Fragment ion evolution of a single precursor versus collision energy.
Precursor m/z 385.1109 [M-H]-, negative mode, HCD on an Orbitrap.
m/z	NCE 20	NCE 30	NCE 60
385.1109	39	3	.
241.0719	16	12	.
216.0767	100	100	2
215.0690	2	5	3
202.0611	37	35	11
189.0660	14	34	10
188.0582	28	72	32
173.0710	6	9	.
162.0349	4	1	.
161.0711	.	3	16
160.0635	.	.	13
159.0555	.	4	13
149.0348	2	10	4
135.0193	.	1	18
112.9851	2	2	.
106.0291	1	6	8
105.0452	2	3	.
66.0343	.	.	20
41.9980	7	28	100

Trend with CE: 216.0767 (C11H10N3O2-) dominant early, 41.9980 (CNO-) dominant late.
Fragments: 241.0719 C12H9N4O2-, 216.0767 C11H10N3O2-, 202.0611 C10H8N3O2-, 188.0582 C10H8N2O2-, 149.0348 C7H5N2O2-, 66.0343 C4H4N-, 41.9980 CNO-
Formula: C19H16F2N4O3
Smiles: O=C(Cn1cc(-c2nc(C3CC3)no2)ccc1=O)NCc1ccc(F)cc1F
